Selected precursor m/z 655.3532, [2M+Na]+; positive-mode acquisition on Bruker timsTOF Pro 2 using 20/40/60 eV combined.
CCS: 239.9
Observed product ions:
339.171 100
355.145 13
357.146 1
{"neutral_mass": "316.1812", "formula": "C16H21FN6"}
